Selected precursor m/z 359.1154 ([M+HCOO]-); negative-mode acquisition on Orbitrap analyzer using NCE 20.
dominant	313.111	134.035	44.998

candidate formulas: C16H15FN4O2 (-2.3 ppm), C13H21F3O3S (+2.7 ppm), C8H17ClF2N8O (-3.2 ppm); 24 CHNOPSFCl formulas within 5 ppm
formula: C16H15FN4O2
precursor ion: C17H16FN4O4-
neutral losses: CH2O2 (formic acid from the adduct) to 313.111
smiles: O=C(CCn1ccn2nccc2c1=O)NCc1ccc(F)cc1
name: N-[(4-fluorophenyl)methyl]-3-{4-oxo-4H,5H-pyrazolo[1,5-a]pyrazin-5-yl}propanamide
